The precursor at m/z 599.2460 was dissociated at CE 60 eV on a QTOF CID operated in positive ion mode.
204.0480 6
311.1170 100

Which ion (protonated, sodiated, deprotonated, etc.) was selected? [2M+Na]+
Neutral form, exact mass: 288.1274
Predicted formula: C16H17FN2O2
Q: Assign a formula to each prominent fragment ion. 311.1170 C16H17FN2NaO2+
